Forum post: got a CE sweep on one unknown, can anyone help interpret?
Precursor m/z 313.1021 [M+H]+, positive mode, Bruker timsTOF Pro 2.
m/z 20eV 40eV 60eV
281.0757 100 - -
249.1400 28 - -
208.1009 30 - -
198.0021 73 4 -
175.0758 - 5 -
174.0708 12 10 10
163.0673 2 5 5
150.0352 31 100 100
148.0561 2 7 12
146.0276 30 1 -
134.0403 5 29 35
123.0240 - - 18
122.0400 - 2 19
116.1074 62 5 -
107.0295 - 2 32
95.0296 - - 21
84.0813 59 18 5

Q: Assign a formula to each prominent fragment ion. 281.0757 C13H14FN2O2S+, 198.0021 C8H5FNO2S+, 134.0403 C8H5FN+, 116.1074 C6H14NO+, 84.0813 C5H10N+
Candidate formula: C14H17FN2O3S
Structure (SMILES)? C=CCN(CCOC)S(=O)(=O)c1c[nH]c2cccc(F)c12
Molecule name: 4-fluoro-N-(2-methoxyethyl)-N-(prop-2-en-1-yl)-1H-indole-3-sulfonamide
